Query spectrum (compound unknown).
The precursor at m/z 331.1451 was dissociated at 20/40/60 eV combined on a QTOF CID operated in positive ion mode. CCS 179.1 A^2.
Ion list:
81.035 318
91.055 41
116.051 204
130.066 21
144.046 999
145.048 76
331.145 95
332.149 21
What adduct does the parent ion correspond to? [M+H]+. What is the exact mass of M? 330.1368. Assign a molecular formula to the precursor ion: C21H19N2O2+. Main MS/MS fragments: 144.046 C9H6NO+; 116.051 C8H6N+; 91.055 C7H7+; 81.035 C5H5O+. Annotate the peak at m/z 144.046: C9H6NO+. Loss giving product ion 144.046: C12H13NO. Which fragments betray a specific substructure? 91.055 = benzyl/tropylium. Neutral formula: C21H18N2O2. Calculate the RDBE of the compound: 14. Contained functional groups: amide; benzene ring; indole; furan. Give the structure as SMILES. O=C(c1ccc2cc[nH]c2c1)N(Cc1ccccc1)Cc1ccco1. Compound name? N-benzyl-N-[(furan-2-yl)methyl]-1H-indole-6-carboxamide.
